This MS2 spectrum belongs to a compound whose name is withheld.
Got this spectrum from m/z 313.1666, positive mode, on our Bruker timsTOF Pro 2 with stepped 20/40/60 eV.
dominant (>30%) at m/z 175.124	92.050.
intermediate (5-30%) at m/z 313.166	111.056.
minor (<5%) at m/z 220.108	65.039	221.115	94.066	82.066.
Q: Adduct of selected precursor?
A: [M+H]+
Q: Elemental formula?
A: C17H20N4O2
Q: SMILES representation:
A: O=C(Nc1ncccc1O)C1CCCCN1Cc1cccnc1
